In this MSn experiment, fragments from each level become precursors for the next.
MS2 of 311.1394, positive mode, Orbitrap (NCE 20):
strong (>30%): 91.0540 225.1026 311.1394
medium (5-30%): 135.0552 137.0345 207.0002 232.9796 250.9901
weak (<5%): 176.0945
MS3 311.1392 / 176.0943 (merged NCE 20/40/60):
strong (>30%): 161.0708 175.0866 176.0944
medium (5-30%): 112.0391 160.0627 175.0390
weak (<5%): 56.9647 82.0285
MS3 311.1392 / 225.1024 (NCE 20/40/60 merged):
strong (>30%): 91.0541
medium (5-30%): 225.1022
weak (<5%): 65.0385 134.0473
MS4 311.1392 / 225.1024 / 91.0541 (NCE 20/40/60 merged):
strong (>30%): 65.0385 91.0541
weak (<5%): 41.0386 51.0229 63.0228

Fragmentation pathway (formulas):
C18H19N2O3+, minus C8H7O2 gives C10H12N2O+
C18H19N2O3+, minus C4H6O2 gives C14H13N2O+, minus C7H6N2O gives C7H7+
What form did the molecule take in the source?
[M+H]+
Formula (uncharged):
C18H18N2O3
Which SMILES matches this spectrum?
Cc1nc2c(OCc3ccccc3)cccn2c(=O)c1CCO
